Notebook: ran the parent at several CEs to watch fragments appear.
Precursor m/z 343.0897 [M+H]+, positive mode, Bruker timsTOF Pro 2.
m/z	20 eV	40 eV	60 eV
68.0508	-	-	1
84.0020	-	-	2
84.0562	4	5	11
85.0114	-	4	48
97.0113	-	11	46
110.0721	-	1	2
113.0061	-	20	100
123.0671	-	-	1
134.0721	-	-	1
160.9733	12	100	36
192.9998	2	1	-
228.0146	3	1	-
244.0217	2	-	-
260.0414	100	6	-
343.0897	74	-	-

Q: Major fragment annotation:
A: 260.0414 C10H14NO3S2+; 160.9733 C5H5O2S2+; 97.0113 C5H5S+; 85.0114 C4H5S+; 84.0562 C3H6N3+
Q: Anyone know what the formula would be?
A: C13H18N4O3S2
Q: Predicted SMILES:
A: COC1CC(c2nncn2C)N(S(=O)(=O)c2ccc(C)s2)C1
